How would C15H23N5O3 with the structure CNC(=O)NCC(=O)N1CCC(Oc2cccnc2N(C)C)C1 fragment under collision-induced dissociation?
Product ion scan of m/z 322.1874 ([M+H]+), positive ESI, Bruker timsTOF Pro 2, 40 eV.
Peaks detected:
strong: 139.0870 [C7H11N2O+]. medium: 265.1663 [C13H21N4O2+],208.1451 [C11H18N3O+],124.0634,70.0652 [C4H8N+]. weak: 291.1454 [C14H19N4O3+],149.0716 [C8H9N2O+],137.0712 [C7H9N2O+],127.0871 [C6H11N2O+],109.0526,96.0447 [C5H6NO+].
CCS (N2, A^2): 166.6
